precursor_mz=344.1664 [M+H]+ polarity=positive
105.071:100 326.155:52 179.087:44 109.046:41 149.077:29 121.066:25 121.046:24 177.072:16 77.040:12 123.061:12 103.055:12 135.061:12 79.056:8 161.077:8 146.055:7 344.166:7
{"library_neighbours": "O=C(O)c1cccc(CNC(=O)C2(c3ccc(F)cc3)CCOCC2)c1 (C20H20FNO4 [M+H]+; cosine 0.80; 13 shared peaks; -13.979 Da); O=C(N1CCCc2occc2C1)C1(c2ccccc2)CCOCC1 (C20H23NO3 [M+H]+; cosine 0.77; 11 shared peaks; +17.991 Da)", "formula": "C20H22FNO3", "diagnostic_ions": "109.046 = fluorobenzyl", "smiles": "O=C(NCc1cccc(CO)c1)C1(c2ccc(F)cc2)CCOCC1", "instrument": "Bruker timsTOF Pro 2", "collision_energy": "stepped 20/40/60 eV", "ccs": "177.6"}
